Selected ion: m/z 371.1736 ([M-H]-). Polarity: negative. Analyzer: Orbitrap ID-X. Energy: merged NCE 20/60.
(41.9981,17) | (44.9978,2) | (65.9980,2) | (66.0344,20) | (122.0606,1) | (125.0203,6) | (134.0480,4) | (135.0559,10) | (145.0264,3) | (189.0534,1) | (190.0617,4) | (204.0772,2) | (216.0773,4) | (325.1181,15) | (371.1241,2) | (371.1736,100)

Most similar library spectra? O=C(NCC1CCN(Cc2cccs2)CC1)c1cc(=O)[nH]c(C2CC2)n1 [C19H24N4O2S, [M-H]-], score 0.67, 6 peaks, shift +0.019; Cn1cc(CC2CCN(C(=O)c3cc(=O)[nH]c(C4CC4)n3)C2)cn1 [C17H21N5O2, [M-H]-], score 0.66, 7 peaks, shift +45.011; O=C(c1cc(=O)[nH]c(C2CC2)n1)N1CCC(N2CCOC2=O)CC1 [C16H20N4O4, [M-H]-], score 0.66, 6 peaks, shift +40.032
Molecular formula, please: C19H24N4O4
Assigned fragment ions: 135.0559 C7H7N2O-; 66.0344 C4H4N-; 41.9981 CNO-
The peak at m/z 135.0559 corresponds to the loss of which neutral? C12H16N2O3
Proposed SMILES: C12COCC1(C(=O)N1CCCC1)CN(C(=O)c1cc(=O)[nH]c(C3CC3)n1)C2
